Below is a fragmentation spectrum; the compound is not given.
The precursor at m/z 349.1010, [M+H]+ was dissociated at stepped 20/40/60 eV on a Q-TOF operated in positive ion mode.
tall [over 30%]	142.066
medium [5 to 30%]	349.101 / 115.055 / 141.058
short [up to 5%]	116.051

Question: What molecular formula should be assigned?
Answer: C20H16N2O2S
Question: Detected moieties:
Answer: sulfonamide, benzene ring, pyridine
Question: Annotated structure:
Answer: c1(CNS(=O)(=O)c2ccc3ccccc3c2)cccc2cccnc12
